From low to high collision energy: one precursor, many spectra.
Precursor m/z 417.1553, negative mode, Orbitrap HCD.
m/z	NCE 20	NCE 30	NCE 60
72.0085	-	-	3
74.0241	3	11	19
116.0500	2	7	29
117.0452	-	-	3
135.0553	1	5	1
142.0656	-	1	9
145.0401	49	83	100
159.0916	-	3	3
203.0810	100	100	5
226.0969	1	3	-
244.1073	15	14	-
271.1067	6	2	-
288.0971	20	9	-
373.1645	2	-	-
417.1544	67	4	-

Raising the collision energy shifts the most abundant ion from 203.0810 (C11H11N2O2-) to 145.0401 (C8H5N2O-).
{"adduct": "[M-H]-", "fragments": "288.0971 C14H14N3O4-, 244.1073 C13H14N3O2-, 203.0810 C11H11N2O2-, 145.0401 C8H5N2O-, 116.0500 C8H6N-, 74.0241 C2H4NO2-", "formula": "C23H22N4O4", "class": "Carboxylic acids and derivatives", "smiles": "[nH]1cc(CC(NC(=O)CCCn2cnc3ccccc3c2=O)C(=O)O)c2ccccc12"}
